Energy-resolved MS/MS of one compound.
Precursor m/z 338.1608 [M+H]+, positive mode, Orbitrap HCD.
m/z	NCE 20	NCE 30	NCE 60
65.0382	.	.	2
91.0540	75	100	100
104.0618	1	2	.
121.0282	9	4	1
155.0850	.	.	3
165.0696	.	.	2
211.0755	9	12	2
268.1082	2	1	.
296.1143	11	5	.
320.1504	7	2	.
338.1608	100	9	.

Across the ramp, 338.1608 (C18H20N5O2+) is the base peak at the low end and 91.0540 (C7H7+) at the high end.
- What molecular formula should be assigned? C18H19N5O2
- Structure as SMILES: CCCn1nnc(NC(=O)c2cccc(OCc3ccccc3)c2)n1
